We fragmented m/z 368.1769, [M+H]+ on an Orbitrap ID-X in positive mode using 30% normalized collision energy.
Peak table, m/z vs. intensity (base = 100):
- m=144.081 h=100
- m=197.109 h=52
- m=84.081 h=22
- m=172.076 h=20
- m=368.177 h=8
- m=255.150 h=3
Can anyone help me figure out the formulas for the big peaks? 255.150 C16H19N2O+, 197.109 C10H14FN2O+, 172.076 C11H10NO+, 144.081 C10H10N+, 84.081 C5H10N+
Fragment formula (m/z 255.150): C16H19N2O+
What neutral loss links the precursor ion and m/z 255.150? C5H4FNO
Provide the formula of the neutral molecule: C21H22FN3O2
Substructures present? amide, benzene ring, pyridine, indole, pyrrolidine, aryl fluoride
Q: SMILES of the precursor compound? Cn1cc(CC(=O)N2CCC(COc3ccc(F)cn3)C2)c2ccccc21
